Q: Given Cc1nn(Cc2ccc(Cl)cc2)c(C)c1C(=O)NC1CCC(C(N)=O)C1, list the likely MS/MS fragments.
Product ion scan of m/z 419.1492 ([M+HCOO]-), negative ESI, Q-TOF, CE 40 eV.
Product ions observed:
125.0186 / 32
135.0555 / 55 C7H7N2O-
219.0688 / 279 C12H12ClN2-
262.0761 / 233 C13H13ClN3O-
355.1344 / 1000 C19H20ClN4O-
373.1439 / 313 C19H22ClN4O2-
Ion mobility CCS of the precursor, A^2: 203.2
